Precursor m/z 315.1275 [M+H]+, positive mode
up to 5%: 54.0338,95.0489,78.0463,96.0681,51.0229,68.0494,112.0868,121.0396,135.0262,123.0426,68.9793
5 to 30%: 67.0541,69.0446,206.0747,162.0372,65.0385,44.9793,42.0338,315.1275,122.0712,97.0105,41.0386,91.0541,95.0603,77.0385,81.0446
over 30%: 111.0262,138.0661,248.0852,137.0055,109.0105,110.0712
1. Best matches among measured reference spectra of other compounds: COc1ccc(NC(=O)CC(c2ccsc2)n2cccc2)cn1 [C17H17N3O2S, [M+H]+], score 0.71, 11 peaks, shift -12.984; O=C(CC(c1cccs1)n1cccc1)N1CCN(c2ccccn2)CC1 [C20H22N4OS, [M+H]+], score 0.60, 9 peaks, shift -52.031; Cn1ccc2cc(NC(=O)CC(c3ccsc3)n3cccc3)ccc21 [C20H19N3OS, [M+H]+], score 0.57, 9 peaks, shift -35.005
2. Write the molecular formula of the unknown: C16H18N4OS
3. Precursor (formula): C16H19N4OS+
4. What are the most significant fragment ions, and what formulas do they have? 248.0852 C12H14N3OS+, 138.0661 C6H8N3O+, 111.0262 C6H7S+
5. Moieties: amide; thiophene; pyrazole
6. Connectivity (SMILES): Cc1n[nH]c(C)c1NC(=O)CC(c1ccsc1)n1cccc1
7. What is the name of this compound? EiM08-39301
8. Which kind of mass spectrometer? Orbitrap ID-X, MSn scans merged into one pseudo-MS2
9. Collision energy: NCE 15/20/40/60 merged
